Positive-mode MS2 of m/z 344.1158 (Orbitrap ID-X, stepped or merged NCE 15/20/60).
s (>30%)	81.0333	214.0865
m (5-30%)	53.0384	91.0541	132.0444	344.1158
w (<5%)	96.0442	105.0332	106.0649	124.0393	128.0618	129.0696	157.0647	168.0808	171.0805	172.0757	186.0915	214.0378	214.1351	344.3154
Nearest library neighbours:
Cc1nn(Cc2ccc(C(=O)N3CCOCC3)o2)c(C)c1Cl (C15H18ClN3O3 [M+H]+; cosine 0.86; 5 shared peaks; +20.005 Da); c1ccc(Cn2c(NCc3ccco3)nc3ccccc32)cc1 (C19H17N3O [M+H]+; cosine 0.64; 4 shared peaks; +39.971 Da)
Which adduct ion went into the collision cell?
[M+H]+
exact_mass_neutral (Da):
343.1088
Formula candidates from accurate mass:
C18H18ClN3O2 (-0.7 ppm), C15H21NO6S (-1.3 ppm), C11H15ClFN9O (+3.8 ppm), C10H15FN9O2P (+4.3 ppm); 30 CHNOPSFCl formulas within 5 ppm
So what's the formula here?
C18H18ClN3O2
Diagnostic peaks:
91.0541 = benzyl/tropylium
Identified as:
N-benzyl-5-[(4-chloro-3,5-dimethyl-1H-pyrazol-1-yl)methyl]-2-furamide
Write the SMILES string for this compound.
Cc1nn(Cc2ccc(C(=O)NCc3ccccc3)o2)c(C)c1Cl
